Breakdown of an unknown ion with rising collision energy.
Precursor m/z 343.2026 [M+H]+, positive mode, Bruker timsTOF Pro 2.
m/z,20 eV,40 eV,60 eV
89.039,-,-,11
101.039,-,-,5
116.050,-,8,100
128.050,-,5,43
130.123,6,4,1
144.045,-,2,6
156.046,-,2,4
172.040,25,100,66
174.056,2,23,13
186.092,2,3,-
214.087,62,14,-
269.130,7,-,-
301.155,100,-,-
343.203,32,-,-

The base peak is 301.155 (C17H21N2O3+) when the collision energy is low and 116.050 (C8H6N+) when it is high.
Question: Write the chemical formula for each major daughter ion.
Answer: 301.155 C17H21N2O3+; 214.087 C13H12NO2+; 174.056 C10H8NO2+; 172.040 C10H6NO2+; 128.050 C9H6N+; 116.050 C8H6N+
Question: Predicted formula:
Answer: C20H26N2O3
Question: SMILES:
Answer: CCCOc1nc2ccccc2cc1C(=O)N1CCCC(COC)C1
